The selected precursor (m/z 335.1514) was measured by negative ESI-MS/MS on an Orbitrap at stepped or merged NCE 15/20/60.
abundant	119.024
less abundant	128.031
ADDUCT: [M-H]-
FORMULA: C19H20N4O2
SMILES: N(C(=O)N1CCC(Oc2ncccc2C#N)CC1)c1cccc(C)c1
